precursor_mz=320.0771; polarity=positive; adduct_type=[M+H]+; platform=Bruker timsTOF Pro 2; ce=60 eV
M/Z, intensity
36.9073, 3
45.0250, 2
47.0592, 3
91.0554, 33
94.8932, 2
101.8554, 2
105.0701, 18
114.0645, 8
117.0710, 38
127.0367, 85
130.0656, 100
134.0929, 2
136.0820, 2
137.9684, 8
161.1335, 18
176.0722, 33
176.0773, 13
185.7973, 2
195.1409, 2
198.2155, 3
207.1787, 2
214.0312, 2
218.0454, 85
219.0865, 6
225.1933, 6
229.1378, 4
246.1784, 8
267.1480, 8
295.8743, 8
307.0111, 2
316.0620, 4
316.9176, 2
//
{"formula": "C13H15F2NO4S", "groups": "carboxylic acid, sulfonamide, benzene ring, aryl fluoride", "smiles": "Cc1ccc(S(=O)(=O)NC2CCC(C(=O)O)C2)c(F)c1F"}
